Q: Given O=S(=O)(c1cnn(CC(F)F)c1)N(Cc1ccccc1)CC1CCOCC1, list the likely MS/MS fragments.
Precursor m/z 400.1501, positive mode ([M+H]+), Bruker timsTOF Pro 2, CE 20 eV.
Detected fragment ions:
w up to 5%: 97.065
m 5 to 30%: 223.105 / 308.088 / 400.150
s over 30%: 91.055
CCS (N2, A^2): 192.3
